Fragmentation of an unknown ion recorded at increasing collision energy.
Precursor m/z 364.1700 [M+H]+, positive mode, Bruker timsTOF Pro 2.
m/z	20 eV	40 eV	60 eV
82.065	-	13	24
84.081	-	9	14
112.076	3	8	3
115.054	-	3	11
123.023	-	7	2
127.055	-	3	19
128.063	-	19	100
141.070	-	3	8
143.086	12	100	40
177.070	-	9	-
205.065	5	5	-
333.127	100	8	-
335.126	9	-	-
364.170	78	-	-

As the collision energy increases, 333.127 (C17H21N2O3S+) gives way to 128.063 (C10H8+) as the dominant ion.
{"fragments": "333.127 C17H21N2O3S+, 143.086 C11H11+, 128.063 C10H8+, 127.055 C10H7+, 115.054 C9H7+, 84.081 C5H10N+, 82.065 C5H8N+", "formula": "C18H25N3O3S", "smiles": "c1cccc2c1C1CCC2N(C(=O)C2CCN(S(=O)(=O)NC)CC2)C1"}
